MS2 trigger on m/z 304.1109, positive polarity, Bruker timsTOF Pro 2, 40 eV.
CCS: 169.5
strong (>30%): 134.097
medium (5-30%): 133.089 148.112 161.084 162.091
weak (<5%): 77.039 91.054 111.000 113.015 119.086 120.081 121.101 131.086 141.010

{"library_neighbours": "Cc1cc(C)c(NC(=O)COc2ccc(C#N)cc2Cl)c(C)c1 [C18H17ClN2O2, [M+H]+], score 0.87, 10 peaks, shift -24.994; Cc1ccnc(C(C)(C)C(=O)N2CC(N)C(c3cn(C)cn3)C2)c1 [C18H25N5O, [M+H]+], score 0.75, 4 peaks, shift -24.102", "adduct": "[M+H]+", "neutral_mass": "303.1026", "formula": "C17H18ClNO2", "fragments": "161.084 C10H11NO+, 148.112 C10H14N+, 134.097 C9H12N+", "smiles": "Cc1cc(C)c(NC(=O)COc2ccccc2Cl)c(C)c1"}
